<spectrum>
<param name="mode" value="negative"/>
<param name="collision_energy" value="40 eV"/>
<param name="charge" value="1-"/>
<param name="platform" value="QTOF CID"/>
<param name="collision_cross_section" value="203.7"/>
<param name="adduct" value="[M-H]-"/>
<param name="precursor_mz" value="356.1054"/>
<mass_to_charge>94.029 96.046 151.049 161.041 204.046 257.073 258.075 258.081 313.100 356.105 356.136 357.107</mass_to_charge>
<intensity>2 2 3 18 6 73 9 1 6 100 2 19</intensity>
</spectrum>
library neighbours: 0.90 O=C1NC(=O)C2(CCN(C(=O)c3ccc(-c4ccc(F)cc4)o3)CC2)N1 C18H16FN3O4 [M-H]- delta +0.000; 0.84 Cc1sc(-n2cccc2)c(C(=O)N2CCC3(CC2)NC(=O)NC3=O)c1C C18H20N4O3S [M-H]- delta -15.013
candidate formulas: C11H21F5NO4P (-0.4 ppm), C18H16FN3O4 (+0.5 ppm), C10H17F6N3O4 (+1.0 ppm), C10H23N5O5S2 (-3.9 ppm), C10H20F5N3O3S (-5.3 ppm); 89 CHNOPSFCl formulas within 10 ppm
formula: C18H16FN3O4
fragments: 313.100 C17H14FN2O3-, 204.046 C11H7FNO2-, 161.041 C10H6FO-
groups: amide; imide; urea; benzene ring; piperidine; furan; aryl fluoride
smiles: O=C1NC(=O)C2(CCN(C(=O)c3ccc(-c4ccccc4F)o3)CC2)N1
